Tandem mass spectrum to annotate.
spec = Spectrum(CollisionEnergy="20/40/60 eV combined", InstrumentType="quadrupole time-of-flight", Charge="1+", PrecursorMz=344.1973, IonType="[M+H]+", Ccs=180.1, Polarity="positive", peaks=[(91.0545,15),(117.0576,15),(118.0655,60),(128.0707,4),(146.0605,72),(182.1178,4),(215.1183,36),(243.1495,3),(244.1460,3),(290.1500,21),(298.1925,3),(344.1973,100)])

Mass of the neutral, [M+H]+ basis: 344.1973 - 1.0073 = 343.1900 Da
For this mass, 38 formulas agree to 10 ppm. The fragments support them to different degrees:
C19H25N3O3 +1.3 ppm, 100%
C13H26N7O2P +4.3 ppm, 83%
C12H22FN9O2 +5.8 ppm, 90%
C15H21N9O +9.1 ppm, 85%
C14H23F2N7O -9.3 ppm, 71%
C19H25N3O3 is favoured by the fragmentation data (+1.3 ppm; RDBE 9).
Main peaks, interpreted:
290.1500 C15H20N3O3+, loss of C4H6
243.1495 C15H19N2O+, loss of C4H7NO2
215.1183 C13H15N2O+, loss of C6H11NO2
182.1178 C10H16NO2+, loss of C9H10N2O
146.0605 C9H8NO+, loss of C10H18N2O2
128.0707 C6H10NO2+, loss of C13H16N2O
118.0655 C8H8N+, loss of C11H18N2O3
117.0576 C8H7N+, loss of C11H19N2O3
91.0545 C7H7+, loss of C12H19N3O3
We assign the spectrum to 2-[(cyclopropylmethyl)({3-[2-(pyridin-3-yl)cyclopropaneamido]cyclobutyl})amino]acetic acid, formula C19H25N3O3, SMILES O=C(O)CN(CC1CC1)C1CC(NC(=O)C2CC2c2cccnc2)C1.
No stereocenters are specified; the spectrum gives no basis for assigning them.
